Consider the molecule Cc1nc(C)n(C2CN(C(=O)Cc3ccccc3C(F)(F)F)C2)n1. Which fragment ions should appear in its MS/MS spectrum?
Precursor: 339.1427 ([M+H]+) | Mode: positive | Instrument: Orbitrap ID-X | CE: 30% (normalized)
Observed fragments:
[56.0494, 999] C3H6N+
[98.0712, 755] C4H8N3+
[339.1423, 406] C16H18F3N4O+
[154.0974, 253]
[124.0868, 230] C6H10N3+
[159.0415, 178] C8H6F3+
[136.0869, 100] C7H10N3+
[153.1134, 75] C7H13N4+
[194.0777, 29] C11H10F2N+
[212.0683, 27] C11H9F3N+
[202.0661, 22] C12H9FNO+
